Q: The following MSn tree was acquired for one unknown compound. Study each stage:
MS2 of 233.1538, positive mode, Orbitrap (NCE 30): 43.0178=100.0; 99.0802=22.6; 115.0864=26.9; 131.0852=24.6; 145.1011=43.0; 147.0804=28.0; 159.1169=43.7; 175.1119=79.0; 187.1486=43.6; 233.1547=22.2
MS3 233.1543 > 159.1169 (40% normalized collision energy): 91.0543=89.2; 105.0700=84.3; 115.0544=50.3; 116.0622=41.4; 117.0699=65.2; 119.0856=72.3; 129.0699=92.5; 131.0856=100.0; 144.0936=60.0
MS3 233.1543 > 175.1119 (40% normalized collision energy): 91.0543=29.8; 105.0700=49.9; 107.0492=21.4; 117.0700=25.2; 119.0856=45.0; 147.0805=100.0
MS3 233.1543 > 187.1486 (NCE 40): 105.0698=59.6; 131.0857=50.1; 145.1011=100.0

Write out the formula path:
C15H21O2+ -(C3H6O2)-> C12H15+
C15H21O2+ -(C3H6O)-> C12H15O+
C15H21O2+ -(CH2O2)-> C14H19+
So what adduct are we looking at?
[M+H-H2O]+
Determine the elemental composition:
C15H22O3
Identify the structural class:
Lipids and lipid-like molecules > Prenol lipids > Sesquiterpenoids
Molecular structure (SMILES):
CC1=CC(=O)C(=C(C)C)CC2C(C)(O)CCC12O
Name:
Aerugidiol
